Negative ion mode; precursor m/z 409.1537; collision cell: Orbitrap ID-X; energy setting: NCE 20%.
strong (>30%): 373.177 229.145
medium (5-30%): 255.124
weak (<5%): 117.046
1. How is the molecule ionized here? [M+Cl]-
2. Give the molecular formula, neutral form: C21H22N6O
3. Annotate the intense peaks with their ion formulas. 373.177 C21H21N6O-, 255.124 C14H15N4O-, 229.145 C13H17N4-, 117.046 C7H5N2-
4. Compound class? Benzenoids > Benzene and substituted derivatives > N-phenylureas
5. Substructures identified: tertiary amine, nitrile, urea, benzene ring, piperidine, imidazole
6. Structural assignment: CN1CCC(NC(=O)Nc2ccc(C#N)cc2)CC1c1nc2ccccc2[nH]1
7. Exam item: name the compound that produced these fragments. Glasdegib
